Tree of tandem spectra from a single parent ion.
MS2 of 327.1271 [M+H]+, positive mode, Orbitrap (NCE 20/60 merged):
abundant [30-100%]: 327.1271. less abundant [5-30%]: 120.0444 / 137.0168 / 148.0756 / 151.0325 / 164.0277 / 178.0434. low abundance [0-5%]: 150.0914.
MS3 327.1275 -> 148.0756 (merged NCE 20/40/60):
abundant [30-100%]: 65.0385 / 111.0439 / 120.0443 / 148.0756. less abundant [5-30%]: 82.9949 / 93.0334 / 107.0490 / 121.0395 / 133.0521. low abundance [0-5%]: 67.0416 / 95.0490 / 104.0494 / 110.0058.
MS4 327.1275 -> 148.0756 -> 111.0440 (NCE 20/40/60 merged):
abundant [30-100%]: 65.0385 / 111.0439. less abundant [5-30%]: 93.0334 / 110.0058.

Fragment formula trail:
C17H19N4OS+ -(C8H9N3S)-> C9H10NO+
What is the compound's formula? C17H18N4OS. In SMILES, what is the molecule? n1c(N2CCN(c3cccc(OC)c3)CC2)sc2ccncc12.
